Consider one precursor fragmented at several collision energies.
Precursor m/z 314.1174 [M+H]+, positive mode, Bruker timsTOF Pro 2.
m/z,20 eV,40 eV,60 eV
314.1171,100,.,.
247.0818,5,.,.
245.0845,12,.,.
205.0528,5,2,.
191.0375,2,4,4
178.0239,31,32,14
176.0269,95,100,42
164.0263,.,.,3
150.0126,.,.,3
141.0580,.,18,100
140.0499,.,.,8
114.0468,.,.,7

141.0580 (C10H7N+) becomes the base peak at high energy, while 314.1171 (C16H17ClN5+) holds that role at low energy.
Fragments: 245.0845 C14H14ClN2+; 176.0269 C10H7ClN+; 141.0580 C10H7N+
Formula: C16H16ClN5
Smiles: Clc1ccc(CN2CCC(n3ccnn3)C2)c2ncccc12
